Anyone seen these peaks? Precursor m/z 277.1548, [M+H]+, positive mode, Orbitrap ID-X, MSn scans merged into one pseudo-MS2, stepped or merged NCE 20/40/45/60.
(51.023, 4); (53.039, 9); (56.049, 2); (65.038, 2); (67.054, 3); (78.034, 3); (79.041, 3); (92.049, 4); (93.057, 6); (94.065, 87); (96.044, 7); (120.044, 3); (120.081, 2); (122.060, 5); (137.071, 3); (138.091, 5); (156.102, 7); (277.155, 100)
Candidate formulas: C15H20N2O3 (+0.5 ppm), C8H20N8OS (-2.0 ppm), C10H21ClN6O (+3.6 ppm), C9H21N6O2P (+4.2 ppm); 6 CHNOPSFCl formulas within 5 ppm
Identify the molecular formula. C15H20N2O3
Main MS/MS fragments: 156.102 C8H14NO2+; 96.044 C5H6NO+; 94.065 C6H8N+; 93.057 C6H7N+; 53.039 C4H5+
Any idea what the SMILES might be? Cc1cc(C(=O)N2CCC(CCC(=O)O)CC2)ccn1
